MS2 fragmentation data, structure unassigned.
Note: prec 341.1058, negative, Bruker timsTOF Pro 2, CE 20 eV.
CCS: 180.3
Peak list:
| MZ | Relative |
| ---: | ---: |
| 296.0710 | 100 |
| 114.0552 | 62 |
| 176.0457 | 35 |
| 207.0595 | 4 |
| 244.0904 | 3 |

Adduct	[M-H]-
Formula	C17H15FN4O3
Smiles	N#Cc1cn(C2CC2)c(=O)n(CCC(=O)Nc2cccc(F)c2)c1=O
